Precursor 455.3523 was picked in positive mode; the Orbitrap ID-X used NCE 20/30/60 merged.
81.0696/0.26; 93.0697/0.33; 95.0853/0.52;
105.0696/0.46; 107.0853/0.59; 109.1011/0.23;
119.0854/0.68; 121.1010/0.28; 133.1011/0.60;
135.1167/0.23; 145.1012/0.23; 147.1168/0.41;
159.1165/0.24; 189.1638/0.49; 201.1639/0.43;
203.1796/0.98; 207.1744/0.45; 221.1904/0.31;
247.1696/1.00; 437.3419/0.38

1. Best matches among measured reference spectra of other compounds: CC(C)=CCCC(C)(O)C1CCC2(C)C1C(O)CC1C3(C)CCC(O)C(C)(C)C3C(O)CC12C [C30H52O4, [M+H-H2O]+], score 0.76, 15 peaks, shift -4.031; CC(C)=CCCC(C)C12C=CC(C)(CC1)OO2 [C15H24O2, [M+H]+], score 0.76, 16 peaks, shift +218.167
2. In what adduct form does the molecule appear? [M+H]+
3. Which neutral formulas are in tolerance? C30H46O3 (+0.7 ppm), C23H46N6OS (-0.8 ppm), C25H49F3OS (-1.3 ppm), C23H43FN6O2 (+4.1 ppm); 16 CHNOPSFCl formulas within 5 ppm
4. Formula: C30H46O3
5. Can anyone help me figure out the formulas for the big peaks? 247.1696 C16H23O2+, 203.1796 C15H23+, 119.0854 C9H11+
6. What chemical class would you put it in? Triterpenoids
7. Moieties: lactone, alcohol
8. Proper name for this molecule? 3-Hydroxy-11-ursen-28,13-olide
9. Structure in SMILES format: CC1CCC23CCC4(C)C5(C)CCC6C(C)(C)C(O)CCC6(C)C5C=CC4(OC2=O)C3C1C
10. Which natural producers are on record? Eucalyptus tereticornis, Eucalyptus camaldulensis
